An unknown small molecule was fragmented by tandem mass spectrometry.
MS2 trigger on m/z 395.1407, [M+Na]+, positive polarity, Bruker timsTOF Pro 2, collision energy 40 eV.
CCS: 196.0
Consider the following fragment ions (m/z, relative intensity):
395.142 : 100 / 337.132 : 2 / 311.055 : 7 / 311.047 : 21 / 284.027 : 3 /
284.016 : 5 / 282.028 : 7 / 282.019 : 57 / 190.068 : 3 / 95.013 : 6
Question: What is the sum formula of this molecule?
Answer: C20H24N2O3S
Question: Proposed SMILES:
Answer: CC1(C)CN(C(=O)c2c(NC(=O)c3ccco3)sc3c2CCC3)C1(C)C
